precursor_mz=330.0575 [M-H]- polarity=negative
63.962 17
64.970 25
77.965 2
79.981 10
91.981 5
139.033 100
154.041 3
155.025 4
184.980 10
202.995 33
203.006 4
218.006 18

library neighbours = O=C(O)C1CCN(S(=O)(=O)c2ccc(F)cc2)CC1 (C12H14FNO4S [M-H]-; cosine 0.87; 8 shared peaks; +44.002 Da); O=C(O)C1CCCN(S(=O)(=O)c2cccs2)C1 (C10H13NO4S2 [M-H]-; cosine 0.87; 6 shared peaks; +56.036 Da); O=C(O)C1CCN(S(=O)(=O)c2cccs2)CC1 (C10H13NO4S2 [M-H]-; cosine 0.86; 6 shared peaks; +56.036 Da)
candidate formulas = C14H18ClNO4S (+0.8 ppm), C9H19Cl2N5O2S (+3.4 ppm), C10H18ClNO9 (-6.7 ppm), C11H17F3NO3PS (+8.7 ppm); 78 CHNOPSFCl formulas within 10 ppm
formula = C14H18ClNO4S
fragments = 218.006 C8H9ClNO2S-; 139.033 C8H8Cl-; 91.981 CH2NO2S-; 79.981 H2NO2S-; 64.970 HO2S-; 63.962 O2S-
smiles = Cc1cc(S(=O)(=O)N2CCC(C(=O)O)CC2)c(C)cc1Cl
instrument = Bruker timsTOF Pro 2
collision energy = 60 eV
ccs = 173.4
